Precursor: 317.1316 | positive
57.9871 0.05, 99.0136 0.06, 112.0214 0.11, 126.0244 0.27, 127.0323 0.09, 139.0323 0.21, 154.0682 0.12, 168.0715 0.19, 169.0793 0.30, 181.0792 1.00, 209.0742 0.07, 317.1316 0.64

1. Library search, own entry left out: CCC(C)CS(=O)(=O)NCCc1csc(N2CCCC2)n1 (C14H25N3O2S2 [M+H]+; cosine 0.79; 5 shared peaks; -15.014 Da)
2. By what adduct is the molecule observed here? [M+H]+
3. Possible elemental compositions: C17H20N2O2S (-0.7 ppm), C17H17F5 (-2.3 ppm), C25H16 (-2.8 ppm); 25 CHNOPSFCl formulas within 5 ppm
4. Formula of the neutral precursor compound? C17H20N2O2S
5. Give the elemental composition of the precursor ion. C17H21N2O2S+
6. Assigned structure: Cc1cccc(OCC(=O)Nc2nc3c(s2)CCC(C)C3)c1
7. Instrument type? Orbitrap ID-X, MSn scans merged into one pseudo-MS2
8. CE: NCE 20/40/45/60 merged
